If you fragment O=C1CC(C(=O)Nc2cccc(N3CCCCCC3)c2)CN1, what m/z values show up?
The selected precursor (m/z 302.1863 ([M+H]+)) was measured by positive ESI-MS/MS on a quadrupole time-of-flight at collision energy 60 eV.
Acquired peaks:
    93.0577, 30
    109.0767, 24
    121.0768, 100
    130.0659, 26
    133.0765, 35
    147.0926, 25
    175.0874, 76
    191.1547, 42
